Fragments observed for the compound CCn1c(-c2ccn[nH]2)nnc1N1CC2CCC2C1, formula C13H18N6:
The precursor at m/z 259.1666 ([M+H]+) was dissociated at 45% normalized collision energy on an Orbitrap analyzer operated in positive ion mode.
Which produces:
[44.0495,82 79.0541,104 81.0698,248 151.0728,547 163.0728,929 177.0886,128 189.0885,611 191.1040,141 203.1042,293 217.1200,257 231.1355,999 259.1668,663]
